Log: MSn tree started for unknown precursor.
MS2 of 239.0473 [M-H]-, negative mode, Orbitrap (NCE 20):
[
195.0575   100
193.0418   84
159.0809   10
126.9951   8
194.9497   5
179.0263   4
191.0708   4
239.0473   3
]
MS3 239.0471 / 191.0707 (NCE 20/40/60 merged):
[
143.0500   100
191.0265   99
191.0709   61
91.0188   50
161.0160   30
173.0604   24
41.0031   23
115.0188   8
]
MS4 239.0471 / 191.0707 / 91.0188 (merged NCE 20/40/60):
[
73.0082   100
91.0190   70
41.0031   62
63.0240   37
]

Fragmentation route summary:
C12H12ClO3-, minus CHCl gives C11H11O3-, minus C5H8O2 gives C6H3O-
Question: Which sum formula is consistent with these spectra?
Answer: C12H13ClO3
Question: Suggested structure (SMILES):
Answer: O=C(O)C1(c2ccc(Cl)cc2)CCOCC1
